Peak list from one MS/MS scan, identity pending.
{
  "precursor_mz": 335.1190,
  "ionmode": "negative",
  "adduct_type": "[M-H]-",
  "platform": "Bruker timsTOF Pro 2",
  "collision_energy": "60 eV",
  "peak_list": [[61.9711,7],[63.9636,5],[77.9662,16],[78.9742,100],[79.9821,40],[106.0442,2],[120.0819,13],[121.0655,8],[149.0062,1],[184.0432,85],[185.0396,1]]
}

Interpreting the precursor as [M-H]- gives M = 335.1190 + 1.0073, i.e. 336.1263 Da.
Mass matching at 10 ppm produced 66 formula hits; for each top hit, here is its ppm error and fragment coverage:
C12H21FN4O4S -1.4 ppm, 100%
C15H20N4O3S +2.0 ppm, 100%
C13H25N2O4PS -2.9 ppm, 100%
Candidate C15H20N4O3S preferred (+2.0 ppm, RDBE 8); candidates such as C12H21FN4O4S achieve the same coverage only with more heteroatom kinds.
Product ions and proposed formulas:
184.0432 C8H10NO2S-, loss of C7H9N3O
79.9821 H2NO2S-, loss of C15H17N3O
78.9742 HNO2S-, loss of C15H18N3O
77.9662 NO2S-, loss of C15H19N3O
63.9636 O2S-, loss of C15H19N4O
61.9711 NOS-, loss of C15H19N3O2
Suggested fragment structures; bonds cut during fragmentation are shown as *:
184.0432 *NS(=O)(=O)c1ccccc1CC
79.9821 *NS(*)(=O)=O
78.9742 *NS(*)(=O)=O
77.9662 *NS(*)(=O)=O
Assigned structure CCc1ccccc1S(=O)(=O)NCc1nnc(C2CCOC2)[nH]1; molecular formula C15H20N4O3S.
